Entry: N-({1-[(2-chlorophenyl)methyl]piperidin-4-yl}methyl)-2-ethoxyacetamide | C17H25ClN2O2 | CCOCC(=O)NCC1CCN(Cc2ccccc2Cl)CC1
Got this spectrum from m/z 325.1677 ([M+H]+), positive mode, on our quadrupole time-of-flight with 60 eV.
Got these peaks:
- major, over 30%: 125.0158 [C7H6Cl+]
- moderate, 5 to 30%: 89.0387 [C7H5+] / 98.9999
- minor, up to 5%: 96.0811 [C6H10N+]
CCS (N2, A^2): 177.4
